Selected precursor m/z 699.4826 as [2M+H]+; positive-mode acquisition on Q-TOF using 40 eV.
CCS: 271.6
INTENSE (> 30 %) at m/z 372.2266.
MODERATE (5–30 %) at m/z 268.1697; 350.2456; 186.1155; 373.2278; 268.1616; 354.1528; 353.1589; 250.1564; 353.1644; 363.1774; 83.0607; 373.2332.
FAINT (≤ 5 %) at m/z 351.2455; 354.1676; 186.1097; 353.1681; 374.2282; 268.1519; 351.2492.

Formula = C19H31N3O3
Groups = amide; morpholine; pyrazole
Smiles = CCC(OC1CCCCC1)C(=O)N1CCOC(C)(c2cnn(C)c2)C1
